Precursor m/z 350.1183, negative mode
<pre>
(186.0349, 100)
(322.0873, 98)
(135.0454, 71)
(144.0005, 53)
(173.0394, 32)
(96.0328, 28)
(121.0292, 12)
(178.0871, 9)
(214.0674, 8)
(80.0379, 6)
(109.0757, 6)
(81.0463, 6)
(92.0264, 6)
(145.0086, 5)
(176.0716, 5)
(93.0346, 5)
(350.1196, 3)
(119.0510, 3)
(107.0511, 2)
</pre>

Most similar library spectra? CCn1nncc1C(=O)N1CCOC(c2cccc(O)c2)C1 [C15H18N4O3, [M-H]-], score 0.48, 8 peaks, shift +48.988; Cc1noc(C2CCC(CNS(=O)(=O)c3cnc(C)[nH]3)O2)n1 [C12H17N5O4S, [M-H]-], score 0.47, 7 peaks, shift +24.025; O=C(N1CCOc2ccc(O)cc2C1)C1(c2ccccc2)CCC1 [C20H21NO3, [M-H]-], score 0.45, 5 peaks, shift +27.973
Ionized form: [M-H]-
Give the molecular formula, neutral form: C16H21N3O4S
Proposed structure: C1CN(S(=O)(=O)c2cn(CC)c(C)n2)CC(c2cccc(O)c2)O1
Which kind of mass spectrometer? Bruker timsTOF Pro 2
Energy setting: 40 eV
Collision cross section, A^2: 186.8
